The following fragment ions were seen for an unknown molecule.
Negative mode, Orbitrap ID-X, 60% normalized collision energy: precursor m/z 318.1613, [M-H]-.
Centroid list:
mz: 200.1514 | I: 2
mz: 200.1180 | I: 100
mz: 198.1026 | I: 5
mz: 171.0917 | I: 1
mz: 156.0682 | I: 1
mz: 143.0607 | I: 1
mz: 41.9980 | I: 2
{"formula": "C20H21N3O", "groups": "amide, benzene ring, piperidine, imidazole", "smiles": "O=C(Cc1ccccc1)N1CCC(c2nc3ccccc3[nH]2)CC1"}
